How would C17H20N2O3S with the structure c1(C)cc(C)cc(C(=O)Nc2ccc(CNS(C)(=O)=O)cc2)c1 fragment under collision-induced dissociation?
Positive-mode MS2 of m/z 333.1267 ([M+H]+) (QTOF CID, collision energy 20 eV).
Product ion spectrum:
| peak_mz | rel_int | label |
| --- | --- | --- |
| 108.012 | 0.023 | C2H6NO2S+ |
| 133.066 | 0.276 | C9H9O+ |
| 226.123 | 1.000 | C15H16NO+ |
| 238.123 | 0.486 | C16H16NO+ |
| 333.127 | 0.119 | C17H21N2O3S+ |
CCS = 185.7
